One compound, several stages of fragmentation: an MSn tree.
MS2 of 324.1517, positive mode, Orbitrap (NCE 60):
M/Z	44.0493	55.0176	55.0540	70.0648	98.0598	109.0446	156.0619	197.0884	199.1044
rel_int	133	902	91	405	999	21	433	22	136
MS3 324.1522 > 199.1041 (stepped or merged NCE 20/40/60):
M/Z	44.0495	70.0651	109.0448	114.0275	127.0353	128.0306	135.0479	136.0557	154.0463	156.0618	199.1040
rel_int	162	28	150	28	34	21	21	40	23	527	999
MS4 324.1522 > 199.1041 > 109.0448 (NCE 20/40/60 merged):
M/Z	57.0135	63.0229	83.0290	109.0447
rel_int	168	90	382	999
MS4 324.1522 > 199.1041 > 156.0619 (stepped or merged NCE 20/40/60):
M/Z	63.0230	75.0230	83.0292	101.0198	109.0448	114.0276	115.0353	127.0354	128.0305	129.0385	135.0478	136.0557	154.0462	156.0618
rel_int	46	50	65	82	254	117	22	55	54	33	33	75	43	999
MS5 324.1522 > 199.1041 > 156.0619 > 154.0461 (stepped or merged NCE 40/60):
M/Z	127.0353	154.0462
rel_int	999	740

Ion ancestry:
C16H20F2N3O2+ -(C6H7NO2)-> C10H13F2N2+ -(C2H5N)-> C8H8F2N+ -(H2)-> C8H6F2N+
Q: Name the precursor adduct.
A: [M+H]+
Q: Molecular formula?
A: C16H19F2N3O2
Q: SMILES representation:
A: O=C1CCCC(C(=O)N2CCN(c3cccc(F)c3F)CC2)N1
